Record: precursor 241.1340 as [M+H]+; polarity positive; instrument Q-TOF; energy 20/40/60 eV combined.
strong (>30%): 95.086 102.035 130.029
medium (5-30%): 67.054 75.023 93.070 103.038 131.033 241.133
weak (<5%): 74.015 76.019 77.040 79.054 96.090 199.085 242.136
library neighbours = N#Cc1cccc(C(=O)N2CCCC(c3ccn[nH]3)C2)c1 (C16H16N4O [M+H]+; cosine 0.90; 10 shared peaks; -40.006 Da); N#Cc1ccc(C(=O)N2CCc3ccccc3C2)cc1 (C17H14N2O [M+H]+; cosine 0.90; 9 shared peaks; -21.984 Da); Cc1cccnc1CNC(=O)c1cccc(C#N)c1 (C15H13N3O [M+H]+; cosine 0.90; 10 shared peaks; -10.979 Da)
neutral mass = 240.1263
candidate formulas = C15H16N2O (+1.9 ppm), C14H21ClO (-5.7 ppm), C10H16F4N2 (+7.3 ppm); 10 CHNOPSFCl formulas within 10 ppm
formula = C15H16N2O
smiles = N#Cc1cccc(C(=O)NC(C2CC2)C2CC2)c1
